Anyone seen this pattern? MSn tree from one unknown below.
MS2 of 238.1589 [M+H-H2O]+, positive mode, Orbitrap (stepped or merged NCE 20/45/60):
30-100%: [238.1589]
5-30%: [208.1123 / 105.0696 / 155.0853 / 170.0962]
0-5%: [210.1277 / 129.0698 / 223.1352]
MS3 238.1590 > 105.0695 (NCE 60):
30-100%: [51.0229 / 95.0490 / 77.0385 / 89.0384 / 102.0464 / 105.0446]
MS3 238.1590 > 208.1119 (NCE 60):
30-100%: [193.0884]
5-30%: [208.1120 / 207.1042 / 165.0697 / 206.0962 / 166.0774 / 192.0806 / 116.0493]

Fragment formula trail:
C17H20N+ -(C9H11N)-> C8H9+
C17H20N+ -(C2H6)-> C15H14N+
Q: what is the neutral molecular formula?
C17H21NO
Please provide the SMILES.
Cc1cccc(C#CC2(O)CCCC3NCCC32)c1
Substance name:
UNII-3I7Q54OZV9
